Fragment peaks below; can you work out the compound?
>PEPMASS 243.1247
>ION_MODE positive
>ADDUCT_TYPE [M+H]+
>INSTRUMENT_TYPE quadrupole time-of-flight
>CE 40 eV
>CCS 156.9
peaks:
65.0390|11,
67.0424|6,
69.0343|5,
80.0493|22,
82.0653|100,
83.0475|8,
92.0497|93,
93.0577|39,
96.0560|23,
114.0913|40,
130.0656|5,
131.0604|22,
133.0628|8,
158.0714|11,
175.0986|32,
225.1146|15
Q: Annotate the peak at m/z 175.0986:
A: C9H11N4+
Q: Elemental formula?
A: C13H14N4O
Q: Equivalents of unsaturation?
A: 9
Q: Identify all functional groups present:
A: amide, pyridine, pyrazole
Q: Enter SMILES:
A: O=C(Nc1ccn(Cc2ccncc2)n1)C1CC1
